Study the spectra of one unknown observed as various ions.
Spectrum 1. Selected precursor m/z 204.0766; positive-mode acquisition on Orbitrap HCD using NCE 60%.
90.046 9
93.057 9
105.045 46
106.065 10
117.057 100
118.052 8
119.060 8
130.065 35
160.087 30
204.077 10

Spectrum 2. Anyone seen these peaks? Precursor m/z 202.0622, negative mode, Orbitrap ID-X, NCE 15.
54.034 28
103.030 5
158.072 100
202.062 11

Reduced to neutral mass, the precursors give 203.0693 from 204.0766 as [M+H]+; 203.0695 from 202.0622 as [M-H]-.
{"formula": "C10H9N3O2", "fragments": "from the [M-H]- precursor, 158.072 C9H8N3-", "name": "1-methyl-3-(pyridin-4-yl)-1H-pyrazole-5-carboxylic acid", "smiles": "Cn1nc(-c2ccncc2)cc1C(=O)O"}
